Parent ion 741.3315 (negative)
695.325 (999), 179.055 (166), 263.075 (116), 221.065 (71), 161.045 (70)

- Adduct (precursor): [M+HCOO]-
- What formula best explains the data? C35H52O14
- Which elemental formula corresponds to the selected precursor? C36H53O16-
- What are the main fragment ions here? 695.325 C35H51O14-; 263.075 C10H15O8-; 221.065 C8H13O7-; 179.055 C6H11O6-; 161.045 C6H9O5-
- Proposed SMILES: CC12CCC(OC3OC(CO)C(O)C(OC4OC(CO)C(O)C(O)C4O)C3O)CC1=CCC1C2CCC2(C)C(=C3COC(=O)C3)CCC12O
- MS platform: Orbitrap ID-X
- Collision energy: 15% (normalized)
